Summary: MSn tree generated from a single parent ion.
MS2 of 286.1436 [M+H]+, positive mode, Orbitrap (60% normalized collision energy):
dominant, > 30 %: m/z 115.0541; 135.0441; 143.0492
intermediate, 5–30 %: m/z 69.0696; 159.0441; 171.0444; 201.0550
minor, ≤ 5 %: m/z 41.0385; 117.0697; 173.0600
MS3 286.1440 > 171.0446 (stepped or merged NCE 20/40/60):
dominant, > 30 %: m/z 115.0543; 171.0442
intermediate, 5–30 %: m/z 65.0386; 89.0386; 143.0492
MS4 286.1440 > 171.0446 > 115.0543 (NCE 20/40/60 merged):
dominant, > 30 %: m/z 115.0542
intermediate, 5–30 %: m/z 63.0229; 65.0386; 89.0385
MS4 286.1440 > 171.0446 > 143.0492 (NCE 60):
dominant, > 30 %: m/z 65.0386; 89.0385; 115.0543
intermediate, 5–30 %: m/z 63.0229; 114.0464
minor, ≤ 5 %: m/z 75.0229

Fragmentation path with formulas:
C17H20NO3+ -(C6H13NO)-> C11H7O2+ -(C2O2)-> C9H7+
C17H20NO3+ -(C6H13NO)-> C11H7O2+ -(CO)-> C10H7O+
Top-ranked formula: C17H19NO3. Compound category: Alkaloids and derivatives. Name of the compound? piperine. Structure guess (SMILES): O=C(C=CC=Cc1ccc2c(c1)OCO2)N1CCCCC1.
